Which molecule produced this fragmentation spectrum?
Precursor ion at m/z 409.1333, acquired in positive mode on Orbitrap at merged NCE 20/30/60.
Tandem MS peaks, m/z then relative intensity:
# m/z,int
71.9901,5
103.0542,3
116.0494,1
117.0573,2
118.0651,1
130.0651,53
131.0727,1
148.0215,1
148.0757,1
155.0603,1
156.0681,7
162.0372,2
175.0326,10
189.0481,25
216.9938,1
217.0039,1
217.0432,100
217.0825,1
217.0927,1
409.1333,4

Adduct [M+H]+ -> M = 409.1333 - 1.0073 = 408.1260 Da
Taking C21H20N4O3S from the 97 candidates at 5 ppm (+1.0 ppm error, RDBE 14).
Candidate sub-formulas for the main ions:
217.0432 C11H9N2OS+, loss of C10H12N2O2
189.0481 C10H9N2S+, loss of C11H12N2O3
175.0326 C9H7N2S+, loss of C12H14N2O3
It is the C21H20N4O3S compound drawn as CCOc1ccc(-c2noc(CSc3nccn3-c3ccccc3)n2)cc1OC.
